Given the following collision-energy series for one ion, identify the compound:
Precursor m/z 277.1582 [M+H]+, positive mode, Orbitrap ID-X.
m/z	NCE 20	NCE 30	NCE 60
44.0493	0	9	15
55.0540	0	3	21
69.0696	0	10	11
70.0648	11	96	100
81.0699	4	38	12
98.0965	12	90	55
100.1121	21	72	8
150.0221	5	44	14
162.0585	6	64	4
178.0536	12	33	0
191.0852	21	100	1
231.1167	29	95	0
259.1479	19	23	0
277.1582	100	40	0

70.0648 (C4H8N+) becomes the base peak at high energy, while 277.1582 (C12H25N2O3S+) holds that role at low energy.
Q: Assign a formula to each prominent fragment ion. 259.1479 C12H23N2O2S+; 231.1167 C10H19N2O2S+; 191.0852 C7H15N2O2S+; 178.0536 C6H12NO3S+; 162.0585 C6H12NO2S+; 150.0221 C4H8NO3S+; 100.1121 C6H14N+; 98.0965 C6H12N+. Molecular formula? C12H24N2O3S. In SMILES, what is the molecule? O=S(=O)(N1CCCCCC1)N1CCCC1CCO.
